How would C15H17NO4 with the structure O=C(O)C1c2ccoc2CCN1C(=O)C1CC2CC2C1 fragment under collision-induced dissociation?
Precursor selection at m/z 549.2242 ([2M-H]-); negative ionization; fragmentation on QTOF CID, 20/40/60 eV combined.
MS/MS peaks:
Ion m/z,Relative,annotation
120.0454,8,C7H6NO-
122.0614,6,C7H8NO-
124.0756,4,C7H10NO-
203.1062,4,C13H15O2-
230.1185,100,C14H16NO2-
274.1088,63,C15H16NO4-
